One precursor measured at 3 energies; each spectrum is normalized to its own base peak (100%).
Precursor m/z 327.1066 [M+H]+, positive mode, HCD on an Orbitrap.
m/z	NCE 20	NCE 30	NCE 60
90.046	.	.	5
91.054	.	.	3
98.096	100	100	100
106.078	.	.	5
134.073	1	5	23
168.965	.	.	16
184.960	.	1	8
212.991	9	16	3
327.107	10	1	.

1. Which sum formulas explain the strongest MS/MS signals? 212.991 C9H10BrO+; 168.965 C7H6Br+; 134.073 C9H10O+; 98.096 C6H12N+
2. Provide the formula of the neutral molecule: C15H23BrN2O
3. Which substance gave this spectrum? N-(5-bromo-2-ethoxybenzyl)-N-(4-piperidinylmethyl)amine
4. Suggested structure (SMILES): C(C)Oc1ccc(Br)cc1CNCC1CCNCC1
